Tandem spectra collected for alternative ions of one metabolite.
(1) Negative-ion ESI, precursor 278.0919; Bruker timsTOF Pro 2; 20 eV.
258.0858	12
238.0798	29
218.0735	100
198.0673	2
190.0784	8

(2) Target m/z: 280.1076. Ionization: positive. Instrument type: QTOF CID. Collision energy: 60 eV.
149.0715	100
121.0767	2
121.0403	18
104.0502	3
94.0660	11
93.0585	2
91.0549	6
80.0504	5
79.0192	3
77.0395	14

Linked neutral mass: 279.0992 from 278.0919 as [M-H]-, 279.1003 from 280.1076 as [M+H]+
{"formula": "C11H13F4N3O", "fragments": "from the [M+H]+ precursor, 149.0715 C8H9N2O+; 121.0403 C6H5N2O+", "smiles": "O=C(NCC(F)(F)C(F)F)c1[nH]nc2c1CCCC2", "name": "N-(2,2,3,3-tetrafluoropropyl)-4,5,6,7-tetrahydro-2H-indazole-3-carboxamide"}
